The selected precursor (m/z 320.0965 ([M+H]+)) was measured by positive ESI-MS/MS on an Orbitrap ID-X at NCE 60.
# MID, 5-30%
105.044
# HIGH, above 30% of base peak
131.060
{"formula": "C17H13N5S", "fragments": "131.060 C8H7N2+", "smiles": "c1cncc(-c2ccc(SCc3cn4ccccc4n3)nn2)c1", "name": "3-[({imidazo[1,2-a]pyridin-2-yl}methyl)sulfanyl]-6-(pyridin-3-yl)pyridazine"}
